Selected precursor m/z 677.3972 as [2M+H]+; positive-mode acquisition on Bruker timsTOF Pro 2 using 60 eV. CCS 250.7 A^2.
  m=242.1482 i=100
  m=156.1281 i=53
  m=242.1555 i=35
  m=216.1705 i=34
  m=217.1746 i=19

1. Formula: C16H26N4O4
2. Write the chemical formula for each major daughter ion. 242.1482 C11H20N3O3+, 216.1705 C10H22N3O2+
3. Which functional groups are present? amide; imide; alcohol; tertiary amine; urea; piperazine; furan
4. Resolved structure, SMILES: c1ccc(CNC(=O)NC(=O)CN2CCN(CC(C)O)CC2C)o1
